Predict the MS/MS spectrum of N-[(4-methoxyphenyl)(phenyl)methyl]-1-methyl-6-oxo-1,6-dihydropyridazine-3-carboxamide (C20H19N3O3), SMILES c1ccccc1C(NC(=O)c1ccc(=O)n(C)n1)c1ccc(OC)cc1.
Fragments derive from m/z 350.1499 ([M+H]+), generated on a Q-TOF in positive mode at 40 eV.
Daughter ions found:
Ion m/z	Rel. Int.	Ion
154.0784	5	C12H10+
165.0706	13	C13H9+
166.0782	8	C13H10+
167.0862	4	C13H11+
181.0657	2	C13H9O+
182.0735	13	C11H8N3+
197.0969	100	C14H13O+
212.1077	5	C14H14NO+
